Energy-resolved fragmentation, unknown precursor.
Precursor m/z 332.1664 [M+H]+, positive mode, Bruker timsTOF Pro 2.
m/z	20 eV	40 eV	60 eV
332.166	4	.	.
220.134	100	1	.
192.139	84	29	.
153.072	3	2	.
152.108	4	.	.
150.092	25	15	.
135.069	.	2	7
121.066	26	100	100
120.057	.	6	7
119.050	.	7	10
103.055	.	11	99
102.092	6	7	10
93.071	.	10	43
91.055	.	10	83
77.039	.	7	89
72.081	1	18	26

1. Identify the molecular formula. C19H22FNO3
2. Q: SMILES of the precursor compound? CN(CCc1ccccc1O)C(=O)C(C)(C)Oc1ccc(F)cc1
